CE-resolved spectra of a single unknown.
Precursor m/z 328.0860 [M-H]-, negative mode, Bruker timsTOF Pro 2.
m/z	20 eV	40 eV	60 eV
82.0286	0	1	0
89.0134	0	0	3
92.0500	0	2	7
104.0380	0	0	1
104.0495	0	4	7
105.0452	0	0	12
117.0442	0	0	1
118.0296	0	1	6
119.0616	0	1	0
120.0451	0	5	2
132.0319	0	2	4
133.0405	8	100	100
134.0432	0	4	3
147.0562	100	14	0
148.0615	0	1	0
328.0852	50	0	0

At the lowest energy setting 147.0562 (C8H7N2O-) is the base peak; at the highest, 133.0405 (C7H5N2O-) is.
FORMULA: C17H16ClN3O2
NAME: N-(2-chloro-4,6-dimethylphenyl)-2-(3-cyano-4-methyl-2-oxo-1,2-dihydropyridin-1-yl)acetamide
SMILES: Cc1cc(C)c(NC(=O)Cn2ccc(C)c(C#N)c2=O)c(Cl)c1
